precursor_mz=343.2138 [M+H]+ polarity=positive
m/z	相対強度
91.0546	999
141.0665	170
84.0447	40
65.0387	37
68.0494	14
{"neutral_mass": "342.2056", "candidate_formulas": "C19H26N4O2 (+2.8 ppm), C9H24F2N10O2 (+3.9 ppm), C15H32ClFN2O3 (-5.9 ppm), C16H30N4O2S (-7.1 ppm), C16H32F2O3S (+7.3 ppm); 33 CHNOPSFCl formulas within 10 ppm", "formula": "C19H26N4O2", "precursor_ion": "C19H27N4O2+", "smiles": "CN(CC1CCN(Cc2ccccc2)C1)c1cc(=O)n(C)c(=O)n1C", "instrument": "Bruker timsTOF Pro 2", "collision_energy": "60 eV", "ccs": "175.9"}
